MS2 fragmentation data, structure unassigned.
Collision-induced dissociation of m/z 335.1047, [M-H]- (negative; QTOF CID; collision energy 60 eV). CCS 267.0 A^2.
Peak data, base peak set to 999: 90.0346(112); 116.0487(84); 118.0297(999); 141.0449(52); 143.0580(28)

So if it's [M-H]-, the molecule itself is 335.1047 + 1.0073 = 336.1120 Da.
Mass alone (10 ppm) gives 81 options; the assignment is C19H16N2O4, error +2.9 ppm, RDBE 13.
Main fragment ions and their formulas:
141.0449 C9H5N2-, loss of C10H10O4
118.0297 C7H4NO-, loss of C12H11NO3
116.0487 C8H6N-, loss of C11H9NO4
90.0346 C6H4N-, loss of C13H11NO4
Substructures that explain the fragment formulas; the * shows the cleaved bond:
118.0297 *c1noc2ccccc12
Taken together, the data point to 2-[2-(1,2-benzoxazol-3-yl)acetyl]-1,2,3,4-tetrahydroisoquinoline-1-carboxylic acid (C19H16N2O4; O=C(O)C1c2ccccc2CCN1C(=O)Cc1noc2ccccc12).
